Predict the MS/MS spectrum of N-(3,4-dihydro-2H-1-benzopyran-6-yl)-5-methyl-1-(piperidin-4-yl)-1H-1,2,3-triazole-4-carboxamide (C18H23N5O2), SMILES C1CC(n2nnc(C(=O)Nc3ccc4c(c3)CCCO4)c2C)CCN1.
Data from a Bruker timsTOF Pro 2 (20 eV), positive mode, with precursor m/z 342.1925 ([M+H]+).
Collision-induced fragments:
72.0813 5
82.0653 24
84.0809 47
127.1232 41
188.1077 10
190.0870 10
205.1348 4
216.1017 14
229.1336 5
231.1133 100
243.1482 5
257.1649 4
259.1189 9
286.1912 8
314.1875 13
342.1923 80
CCS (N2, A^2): 200.3
